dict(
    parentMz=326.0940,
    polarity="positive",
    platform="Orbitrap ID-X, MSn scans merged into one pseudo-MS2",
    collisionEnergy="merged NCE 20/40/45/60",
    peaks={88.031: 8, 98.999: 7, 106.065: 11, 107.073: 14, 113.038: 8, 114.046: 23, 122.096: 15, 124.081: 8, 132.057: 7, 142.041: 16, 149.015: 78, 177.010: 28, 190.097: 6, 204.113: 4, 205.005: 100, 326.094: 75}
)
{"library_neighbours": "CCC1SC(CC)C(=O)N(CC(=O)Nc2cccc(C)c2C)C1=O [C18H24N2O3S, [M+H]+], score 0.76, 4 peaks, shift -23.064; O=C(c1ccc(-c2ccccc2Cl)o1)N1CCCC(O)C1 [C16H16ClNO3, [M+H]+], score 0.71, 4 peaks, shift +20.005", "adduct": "[M+H]+", "formula": "C19H16ClNO2", "precursor_ion": "C19H17ClNO2+", "smiles": "Cc1cccc(C)c1NC(=O)C1=Cc2cc(Cl)ccc2OC=C1", "name": "7-chloro-N-(2,6-dimethylphenyl)-1-benzoxepine-4-carboxamide"}
